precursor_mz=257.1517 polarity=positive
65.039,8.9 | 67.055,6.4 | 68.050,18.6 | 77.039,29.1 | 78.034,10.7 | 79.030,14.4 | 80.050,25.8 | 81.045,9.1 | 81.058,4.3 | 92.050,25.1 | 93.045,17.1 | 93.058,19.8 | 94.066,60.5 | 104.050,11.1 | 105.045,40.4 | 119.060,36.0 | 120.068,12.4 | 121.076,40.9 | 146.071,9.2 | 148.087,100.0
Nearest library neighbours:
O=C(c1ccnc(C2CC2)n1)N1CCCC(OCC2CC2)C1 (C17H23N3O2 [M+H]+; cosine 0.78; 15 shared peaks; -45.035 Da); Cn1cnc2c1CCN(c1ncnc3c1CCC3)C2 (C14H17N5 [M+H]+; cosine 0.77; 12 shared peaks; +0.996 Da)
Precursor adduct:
[M+H]+
Write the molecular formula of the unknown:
C13H16N6
What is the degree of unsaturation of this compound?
9
Contained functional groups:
pyrimidine
Which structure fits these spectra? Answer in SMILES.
Cc1nc(C2CN(c3cc(C4CC4)ncn3)C2)n[nH]1
Instrument:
Bruker timsTOF Pro 2
Which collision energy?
60 eV
CCS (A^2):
166.2
